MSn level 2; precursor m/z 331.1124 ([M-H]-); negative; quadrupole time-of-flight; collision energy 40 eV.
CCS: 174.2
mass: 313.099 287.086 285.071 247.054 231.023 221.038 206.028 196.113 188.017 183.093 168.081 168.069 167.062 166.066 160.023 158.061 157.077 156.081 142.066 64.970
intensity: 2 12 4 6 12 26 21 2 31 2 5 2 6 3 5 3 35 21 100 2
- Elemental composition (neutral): C17H20N2O3S
- Please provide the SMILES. Cc1ccc2ncccc2c1S(=O)(=O)NC1CC(O)C12CCC2
- What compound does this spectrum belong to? N-{3-hydroxyspiro[3.3]heptan-1-yl}-6-methylquinoline-5-sulfonamide
